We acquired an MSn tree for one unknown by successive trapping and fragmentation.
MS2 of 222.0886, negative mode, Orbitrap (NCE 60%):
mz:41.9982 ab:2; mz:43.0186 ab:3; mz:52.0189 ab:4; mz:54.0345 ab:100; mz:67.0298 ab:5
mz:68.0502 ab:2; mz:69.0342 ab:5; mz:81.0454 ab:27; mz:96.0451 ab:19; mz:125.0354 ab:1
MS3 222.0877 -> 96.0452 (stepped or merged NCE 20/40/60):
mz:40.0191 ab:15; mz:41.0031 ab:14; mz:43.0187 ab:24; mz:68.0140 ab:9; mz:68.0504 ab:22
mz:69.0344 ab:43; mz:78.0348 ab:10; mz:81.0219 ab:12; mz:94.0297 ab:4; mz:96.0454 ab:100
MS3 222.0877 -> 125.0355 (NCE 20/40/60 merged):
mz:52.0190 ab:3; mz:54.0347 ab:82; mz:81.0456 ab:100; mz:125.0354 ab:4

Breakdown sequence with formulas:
C10H12N3O3- -(C5H6N2O2)-> C5H6NO-
adduct: [M-H]-
formula: C10H13N3O3
smiles: Cn1nccc1C(=O)N1CCCC1C(=O)O
